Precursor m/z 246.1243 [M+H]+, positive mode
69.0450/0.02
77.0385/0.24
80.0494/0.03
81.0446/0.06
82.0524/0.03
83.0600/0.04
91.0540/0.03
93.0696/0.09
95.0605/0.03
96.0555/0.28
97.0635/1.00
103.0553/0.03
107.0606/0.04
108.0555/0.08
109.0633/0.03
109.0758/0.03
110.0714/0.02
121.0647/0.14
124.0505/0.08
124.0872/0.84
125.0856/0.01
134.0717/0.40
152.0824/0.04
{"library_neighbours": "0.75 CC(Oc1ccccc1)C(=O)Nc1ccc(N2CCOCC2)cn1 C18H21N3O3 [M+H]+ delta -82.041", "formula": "C13H15N3O2", "precursor_ion": "C13H16N3O2+", "fragments": "134.0717 C7H8N3+; 124.0872 C6H10N3+; 124.0505 C5H6N3O+; 121.0647 C8H9O+; 108.0555 C5H6N3+; 96.0555 C4H6N3+; 93.0696 C7H9+; 77.0385 C6H5+", "smiles": "C(C)(Oc1ccccc1)C(=O)Nc1ccn(C)n1", "instrument": "Bruker timsTOF Pro 2", "collision_energy": "40 eV", "ccs": "158.6"}
